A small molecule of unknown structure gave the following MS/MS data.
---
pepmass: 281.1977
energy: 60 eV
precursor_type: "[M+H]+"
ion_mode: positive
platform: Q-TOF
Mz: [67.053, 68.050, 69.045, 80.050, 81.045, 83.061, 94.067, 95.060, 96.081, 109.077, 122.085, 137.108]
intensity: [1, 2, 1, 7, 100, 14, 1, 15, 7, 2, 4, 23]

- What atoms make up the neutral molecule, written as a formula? C14H24N4O2
- Top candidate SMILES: C1CCC(NC(=O)NCc2nccn2CC(C)C)CO1
